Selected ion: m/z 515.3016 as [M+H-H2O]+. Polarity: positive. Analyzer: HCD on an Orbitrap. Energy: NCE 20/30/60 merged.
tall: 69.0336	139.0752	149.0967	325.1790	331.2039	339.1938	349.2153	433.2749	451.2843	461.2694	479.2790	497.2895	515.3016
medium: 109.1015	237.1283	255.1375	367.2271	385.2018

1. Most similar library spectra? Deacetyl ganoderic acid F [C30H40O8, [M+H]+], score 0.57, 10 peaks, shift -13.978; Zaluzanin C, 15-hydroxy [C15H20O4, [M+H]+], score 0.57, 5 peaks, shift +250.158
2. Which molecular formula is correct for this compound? C30H44O8
3. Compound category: Lipids and lipid-like molecules / Prenol lipids
4. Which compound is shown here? Ganoderic Acid G
5. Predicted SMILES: CC(CC(=O)CC(C)C1CC(=O)C2(C)C3=C(C(=O)C(O)C12C)C1(C)CCC(O)C(C)(C)C1CC3O)C(=O)O
6. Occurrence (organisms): Ganoderma lucidum
